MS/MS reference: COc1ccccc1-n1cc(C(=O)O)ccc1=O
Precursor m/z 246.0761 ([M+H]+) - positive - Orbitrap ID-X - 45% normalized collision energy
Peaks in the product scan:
79.0541:2 95.0126:5 95.0491:5 107.0491:3 108.0569:3 134.0600:9 144.0808:3 157.0522:16 159.0679:3 170.0602:6 172.0758:11 185.0472:100 186.0551:6 187.0628:18 200.0707:37 202.0863:3 213.0421:63 214.0500:45 228.0656:13 246.0761:10
